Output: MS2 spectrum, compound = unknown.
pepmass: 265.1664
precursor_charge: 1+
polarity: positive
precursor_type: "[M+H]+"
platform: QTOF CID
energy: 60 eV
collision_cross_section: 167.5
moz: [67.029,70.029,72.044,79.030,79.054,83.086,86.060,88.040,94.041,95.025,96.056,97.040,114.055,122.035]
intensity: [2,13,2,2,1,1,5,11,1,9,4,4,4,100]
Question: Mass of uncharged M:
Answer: 264.1586
Question: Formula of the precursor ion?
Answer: C13H21N4O2+
Question: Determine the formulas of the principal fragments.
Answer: 122.035 C5H4N3O+; 88.040 C3H6NO2+; 70.029 C3H4NO+
Question: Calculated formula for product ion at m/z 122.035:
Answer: C5H4N3O+
Question: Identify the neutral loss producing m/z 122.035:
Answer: C8H17NO
Question: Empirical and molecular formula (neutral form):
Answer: C13H20N4O2
Question: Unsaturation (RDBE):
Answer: 6
Question: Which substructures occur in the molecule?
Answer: urea; morpholine
Question: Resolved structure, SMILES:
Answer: CC(C)CC1COCCN1C(=O)Nc1ccnnc1
